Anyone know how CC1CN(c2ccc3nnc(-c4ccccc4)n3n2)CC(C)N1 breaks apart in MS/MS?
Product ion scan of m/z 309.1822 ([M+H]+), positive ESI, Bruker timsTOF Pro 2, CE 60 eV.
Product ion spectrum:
{"mzs": [77.039, 83.061, 104.050, 119.061, 123.093, 168.068, 197.083, 224.094],
 "intensities": [44, 23, 100, 60, 87, 16, 67, 18]}
